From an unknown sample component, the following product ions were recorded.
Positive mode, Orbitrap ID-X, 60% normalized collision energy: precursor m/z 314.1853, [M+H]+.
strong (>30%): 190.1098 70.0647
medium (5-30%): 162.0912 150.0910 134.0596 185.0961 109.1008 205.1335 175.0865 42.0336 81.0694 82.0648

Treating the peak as [M+H]+ leaves a neutral of 314.1853 - 1.0073 = 313.1780 Da.
There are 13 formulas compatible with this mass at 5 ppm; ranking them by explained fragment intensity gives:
C13H24ClN7 -0.5 ppm, 100%
C11H20FN9O +1.7 ppm, 100%
C18H23N3O2 -3.2 ppm, 100%
C8H21F2N9O2 -1.9 ppm, 94%
C9H25FN7O2P -3.6 ppm, 88%
Fragment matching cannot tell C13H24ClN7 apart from C18H23N3O2; the correct formula is C18H23N3O2 (-3.2 ppm, RDBE 9).
Diagnostic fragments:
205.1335 C12H17N2O+, loss of C6H7NO
190.1098 C11H14N2O+, loss of C7H10NO
175.0865 C10H11N2O+, loss of C8H13NO
162.0912 C10H12NO+, loss of C8H12N2O
150.0910 C9H12NO+, loss of C9H12N2O
134.0596 C8H8NO+, loss of C10H16N2O
81.0694 C6H9+, loss of C12H15N3O2
70.0647 C4H8N+, loss of C14H16N2O2
42.0336 C2H4N+, loss of C16H20N2O2
Explained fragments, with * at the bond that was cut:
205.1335 *CN1CCN(c2ccccc2OC)CC1
190.1098 *N1CCN(c2ccccc2OC)CC1
175.0865 *Oc1ccccc1N1CCN(*)CC1
The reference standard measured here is 1-[(5-cyclopropyl-1,2-oxazol-3-yl)methyl]-4-(2-methoxyphenyl)piperazine, C18H23N3O2, COc1ccccc1N1CCN(Cc2cc(C3CC3)on2)CC1.
